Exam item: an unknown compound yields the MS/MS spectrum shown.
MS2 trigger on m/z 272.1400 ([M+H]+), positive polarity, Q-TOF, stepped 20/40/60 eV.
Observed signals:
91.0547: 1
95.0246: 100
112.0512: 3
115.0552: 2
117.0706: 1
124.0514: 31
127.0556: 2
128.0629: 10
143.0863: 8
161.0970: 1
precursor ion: C15H18N3O2+
formula: C15H17N3O2
name: N-{[(2R,3S)-2-phenyloxolan-3-yl]methyl}-1H-pyrazole-3-carboxamide
smiles: O=C(NCC1CCOC1c1ccccc1)c1cc[nH]n1
